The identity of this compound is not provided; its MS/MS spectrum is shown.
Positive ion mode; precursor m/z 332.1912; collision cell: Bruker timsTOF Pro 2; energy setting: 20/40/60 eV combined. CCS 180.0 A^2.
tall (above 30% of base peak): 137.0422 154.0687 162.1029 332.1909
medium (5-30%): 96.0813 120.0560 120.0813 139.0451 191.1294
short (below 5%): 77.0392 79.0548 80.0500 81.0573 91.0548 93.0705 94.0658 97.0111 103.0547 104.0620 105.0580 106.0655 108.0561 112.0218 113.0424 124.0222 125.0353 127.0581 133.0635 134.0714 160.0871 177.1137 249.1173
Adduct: [M+H]+
Formula: C17H25N5S
Smiles: CC(C)(C)c1ncc(CNCC2CCCN2c2cccnn2)s1
